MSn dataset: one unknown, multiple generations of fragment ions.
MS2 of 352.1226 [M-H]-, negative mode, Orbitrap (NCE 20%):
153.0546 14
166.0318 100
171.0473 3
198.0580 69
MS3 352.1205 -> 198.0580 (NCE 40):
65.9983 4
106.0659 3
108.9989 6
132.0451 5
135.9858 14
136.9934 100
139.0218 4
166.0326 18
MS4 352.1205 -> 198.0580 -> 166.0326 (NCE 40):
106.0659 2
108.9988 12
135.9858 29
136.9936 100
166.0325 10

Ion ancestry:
C17H22NO5S- -(C8H10O3)-> C9H12NO2S- -(CH4O)-> C8H8NOS-
1. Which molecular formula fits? C17H23NO5S
2. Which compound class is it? Thiophene carboxylic acids and derivatives
3. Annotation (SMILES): c1c(CCC)sc(NC(=O)C2CCCCC2C(=O)O)c1C(=O)OC
